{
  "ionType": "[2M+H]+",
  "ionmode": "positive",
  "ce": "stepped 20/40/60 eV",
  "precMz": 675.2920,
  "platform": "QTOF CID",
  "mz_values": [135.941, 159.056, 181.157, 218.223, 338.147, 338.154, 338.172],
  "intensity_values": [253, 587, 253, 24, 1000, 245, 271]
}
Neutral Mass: 337.1426
Formula: C19H19N3O3
Rdbe: 12
Smiles: CC(Cc1ccc(NC(=O)Cc2n[nH]c3ccccc23)cc1)C(=O)O
